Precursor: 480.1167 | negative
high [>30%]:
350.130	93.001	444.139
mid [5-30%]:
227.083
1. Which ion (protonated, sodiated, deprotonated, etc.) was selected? [M+Cl]-
2. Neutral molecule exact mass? 445.1472
3. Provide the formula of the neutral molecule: C22H24FN3O4S
4. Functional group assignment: amide; lactam; aniline nitrogen; sulfonamide; benzene ring; aryl fluoride
5. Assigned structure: CCS(=O)(=O)N1CCCc2cc(NC(=O)C3CC(=O)N(c4ccc(F)cc4)C3)ccc21
6. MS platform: Orbitrap ID-X
7. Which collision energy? NCE 20
